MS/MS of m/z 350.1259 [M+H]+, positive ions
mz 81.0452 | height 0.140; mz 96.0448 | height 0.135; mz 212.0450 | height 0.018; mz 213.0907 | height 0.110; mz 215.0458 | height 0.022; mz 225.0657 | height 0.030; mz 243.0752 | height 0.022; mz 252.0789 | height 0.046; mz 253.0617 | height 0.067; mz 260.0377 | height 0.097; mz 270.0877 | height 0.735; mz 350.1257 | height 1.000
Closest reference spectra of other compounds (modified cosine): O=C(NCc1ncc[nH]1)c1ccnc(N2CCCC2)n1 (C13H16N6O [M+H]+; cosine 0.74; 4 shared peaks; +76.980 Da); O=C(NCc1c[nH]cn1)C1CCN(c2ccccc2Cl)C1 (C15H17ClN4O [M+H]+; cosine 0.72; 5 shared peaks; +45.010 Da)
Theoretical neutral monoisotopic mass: 349.1175
Formula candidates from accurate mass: C13H24ClF3NO2P (+0.3 ppm), C18H15N5O3 (+3.2 ppm), C12H26Cl2FN3OS (+8.2 ppm); 77 CHNOPSFCl formulas within 10 ppm
Give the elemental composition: C18H15N5O3
Functional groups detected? amide; pyridine; furan; imidazole
Best-matching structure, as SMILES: O=C(NCc1ncc[nH]1)c1cc(-c2ccco2)nc2onc(C3CC3)c12
Which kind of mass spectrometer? Bruker timsTOF Pro 2
Collision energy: 20 eV
Collision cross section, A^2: 190.2
